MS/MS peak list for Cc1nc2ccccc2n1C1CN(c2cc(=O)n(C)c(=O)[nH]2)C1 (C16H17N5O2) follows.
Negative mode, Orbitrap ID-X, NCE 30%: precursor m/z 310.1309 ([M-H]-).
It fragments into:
strong (>30%): 131.061
medium (5-30%): 152.046 178.061 310.130
weak (<5%): 41.998 121.040
